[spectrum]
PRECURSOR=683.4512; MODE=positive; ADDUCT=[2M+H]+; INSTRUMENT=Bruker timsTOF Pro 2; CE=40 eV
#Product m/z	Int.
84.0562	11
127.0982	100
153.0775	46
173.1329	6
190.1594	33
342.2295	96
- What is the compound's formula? C19H27N5O
- Which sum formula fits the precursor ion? C38H55N10O2+
- Formula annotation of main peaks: 342.2295 C19H28N5O+, 190.1594 C13H20N+, 173.1329 C13H17+, 153.0775 C6H9N4O+, 127.0982 C5H11N4+, 84.0562 C3H6N3+
- What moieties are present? urea; benzene ring
- SMILES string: Cc1cccc(C2(CNC(=O)NC(C)c3nncn3C)CCCC2)c1
